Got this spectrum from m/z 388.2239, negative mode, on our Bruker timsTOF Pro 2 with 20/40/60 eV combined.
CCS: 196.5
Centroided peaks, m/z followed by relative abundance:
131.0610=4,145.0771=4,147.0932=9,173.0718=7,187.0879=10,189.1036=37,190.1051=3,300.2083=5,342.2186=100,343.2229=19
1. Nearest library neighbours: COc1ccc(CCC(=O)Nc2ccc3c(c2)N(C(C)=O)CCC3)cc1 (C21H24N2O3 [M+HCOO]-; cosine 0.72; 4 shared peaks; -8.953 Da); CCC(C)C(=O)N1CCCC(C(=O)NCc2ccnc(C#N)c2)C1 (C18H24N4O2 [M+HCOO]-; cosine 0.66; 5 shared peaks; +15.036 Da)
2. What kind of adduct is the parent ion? [M+HCOO]-
3. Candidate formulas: C20H29N3O2 (-0.8 ppm), C18H28F3N3 (+6.3 ppm), C12H30FN5O5 (+7.6 ppm); 18 CHNOPSFCl formulas within 10 ppm
4. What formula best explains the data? C20H29N3O2
5. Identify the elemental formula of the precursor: C21H30N3O4-
6. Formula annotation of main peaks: 342.2186 C20H28N3O2-; 189.1036 C11H13N2O-; 187.0879 C11H11N2O-; 173.0718 C10H9N2O-; 147.0932 C9H11N2-
7. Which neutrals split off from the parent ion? CH2O2 (formic acid from the adduct) to 342.2186
8. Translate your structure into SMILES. C1CCCCCC(NC(=O)N2CCc3c(cccc3NC(C)=O)C2)C1
9. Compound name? N-cyclooctyl-5-acetamido-1,2,3,4-tetrahydroisoquinoline-2-carboxamide
